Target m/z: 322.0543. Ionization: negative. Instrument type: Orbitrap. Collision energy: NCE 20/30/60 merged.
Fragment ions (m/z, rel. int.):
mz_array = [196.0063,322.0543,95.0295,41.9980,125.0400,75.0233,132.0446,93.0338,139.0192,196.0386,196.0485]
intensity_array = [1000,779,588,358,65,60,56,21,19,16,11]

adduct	[M-H]-
formula	C15H14FNO4S
smiles	Cc1ccc(S(=O)(=O)NC(=O)OCc2ccccc2F)cc1
name	2-fluorobenzyl (4-methylphenyl)sulfonylcarbamate
